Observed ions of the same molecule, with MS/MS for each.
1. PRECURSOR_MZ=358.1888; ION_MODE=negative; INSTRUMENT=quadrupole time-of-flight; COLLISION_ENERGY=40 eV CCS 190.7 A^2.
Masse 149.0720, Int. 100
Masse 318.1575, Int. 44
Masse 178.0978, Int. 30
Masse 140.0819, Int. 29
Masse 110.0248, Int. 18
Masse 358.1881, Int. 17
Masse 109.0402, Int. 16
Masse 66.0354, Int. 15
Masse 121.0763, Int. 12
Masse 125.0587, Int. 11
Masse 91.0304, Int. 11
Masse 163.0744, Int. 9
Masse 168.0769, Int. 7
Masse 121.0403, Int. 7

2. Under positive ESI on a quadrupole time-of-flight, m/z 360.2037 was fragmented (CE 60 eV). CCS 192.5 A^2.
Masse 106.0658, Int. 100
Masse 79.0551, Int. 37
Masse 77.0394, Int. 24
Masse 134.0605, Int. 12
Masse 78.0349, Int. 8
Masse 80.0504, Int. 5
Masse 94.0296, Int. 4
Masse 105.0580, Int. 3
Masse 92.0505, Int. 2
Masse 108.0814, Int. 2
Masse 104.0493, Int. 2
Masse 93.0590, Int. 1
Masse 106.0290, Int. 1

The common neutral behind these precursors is 359.1961 from 358.1888 as [M-H]-, 359.1964 from 360.2037 as [M+H]+.
Formula	C18H25N5O3
Fragments	from the [M-H]- precursor, 318.1575 C15H20N5O3-; 178.0978 C9H12N3O-; 149.0720 C8H9N2O-; 140.0819 C6H10N3O-; 109.0402 C5H5N2O-
Smiles	Cn1nc(C2CC(O)C(CNC(=O)c3cccn3C3CC3)C2)n(C)c1=O
